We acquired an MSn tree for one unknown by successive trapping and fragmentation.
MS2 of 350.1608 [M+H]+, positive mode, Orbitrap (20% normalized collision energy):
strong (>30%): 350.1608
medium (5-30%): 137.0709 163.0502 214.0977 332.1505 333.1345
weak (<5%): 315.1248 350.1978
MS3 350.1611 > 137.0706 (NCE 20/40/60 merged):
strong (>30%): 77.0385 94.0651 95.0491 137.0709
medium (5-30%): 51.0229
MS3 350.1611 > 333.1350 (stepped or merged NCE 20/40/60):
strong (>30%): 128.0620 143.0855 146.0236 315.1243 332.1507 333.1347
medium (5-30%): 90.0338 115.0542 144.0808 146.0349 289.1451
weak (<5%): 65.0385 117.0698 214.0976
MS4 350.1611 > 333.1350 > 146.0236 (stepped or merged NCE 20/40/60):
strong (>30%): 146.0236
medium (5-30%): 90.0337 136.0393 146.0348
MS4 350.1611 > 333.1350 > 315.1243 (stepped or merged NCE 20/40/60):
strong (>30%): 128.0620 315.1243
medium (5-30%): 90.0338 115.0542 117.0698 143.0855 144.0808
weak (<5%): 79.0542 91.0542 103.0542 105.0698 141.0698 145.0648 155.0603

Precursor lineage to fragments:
C19H20N5O2+ -(C12H11N3O)-> C7H9N2O+
C19H20N5O2+ -(H3N)-> C19H17N4O2+ -(C11H13N3)-> C8H4NO2+
C19H20N5O2+ -(H3N)-> C19H17N4O2+ -(H2O)-> C19H15N4O+
Question: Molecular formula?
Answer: C19H19N5O2
Question: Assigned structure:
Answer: Cc1cc(C)cc(-c2cc(NC(=O)c3ccc(NC(N)=O)cc3)n[nH]2)c1
